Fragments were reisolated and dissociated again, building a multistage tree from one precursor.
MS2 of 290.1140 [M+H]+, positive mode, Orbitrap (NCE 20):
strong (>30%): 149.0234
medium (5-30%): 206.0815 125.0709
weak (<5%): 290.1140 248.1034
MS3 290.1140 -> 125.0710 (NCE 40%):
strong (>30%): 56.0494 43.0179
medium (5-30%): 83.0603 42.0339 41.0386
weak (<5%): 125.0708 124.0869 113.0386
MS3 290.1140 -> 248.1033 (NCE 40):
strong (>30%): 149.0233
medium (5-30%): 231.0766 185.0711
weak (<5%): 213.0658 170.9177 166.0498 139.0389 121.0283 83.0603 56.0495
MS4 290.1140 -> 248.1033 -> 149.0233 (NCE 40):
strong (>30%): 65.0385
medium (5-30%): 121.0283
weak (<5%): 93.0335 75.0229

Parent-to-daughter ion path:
C14H16N3O4+ -(C8H7NO3)-> C6H9N2O+
C14H16N3O4+ -(C2H2O)-> C12H14N3O3+ -(C4H9N3)-> C8H5O3+
{"formula": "C14H15N3O4", "smiles": "CCC(NC(=O)c1cccc(C(=O)O)c1)c1noc(C)n1", "name": "3-{[1-(5-methyl-1,2,4-oxadiazol-3-yl)propyl]carbamoyl}benzoic acid"}
